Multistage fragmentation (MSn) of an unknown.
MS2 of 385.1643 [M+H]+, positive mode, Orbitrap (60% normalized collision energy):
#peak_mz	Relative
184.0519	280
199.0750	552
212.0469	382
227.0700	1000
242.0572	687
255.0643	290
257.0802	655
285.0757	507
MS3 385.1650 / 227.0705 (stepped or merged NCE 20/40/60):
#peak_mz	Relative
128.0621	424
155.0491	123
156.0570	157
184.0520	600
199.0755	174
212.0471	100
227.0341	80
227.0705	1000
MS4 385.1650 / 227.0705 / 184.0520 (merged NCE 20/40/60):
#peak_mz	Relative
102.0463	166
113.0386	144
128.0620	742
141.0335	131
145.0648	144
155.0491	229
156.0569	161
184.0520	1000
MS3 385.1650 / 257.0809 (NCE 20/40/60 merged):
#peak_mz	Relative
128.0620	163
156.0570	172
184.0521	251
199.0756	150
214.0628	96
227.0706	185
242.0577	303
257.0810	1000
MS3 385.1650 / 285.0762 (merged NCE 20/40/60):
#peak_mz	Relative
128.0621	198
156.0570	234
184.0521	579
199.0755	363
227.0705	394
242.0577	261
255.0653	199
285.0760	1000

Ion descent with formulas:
C22H25O6+, minus C8H14O3 gives C14H11O3+, minus C2H3O gives C12H8O2+
C22H25O6+, minus C7H12O2 gives C15H13O4+
C22H25O6+, minus C6H12O gives C16H13O5+
Formula: C22H24O6
Np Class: Shikimates and Phenylpropanoids; Lignans
Smiles: O1COc2cc3c(c(OC)c21)-c1c(cc2c(c1OC)OCO2)CC(C)C(C)C3
Name: Schizandrin C
Main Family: Schisandraceae
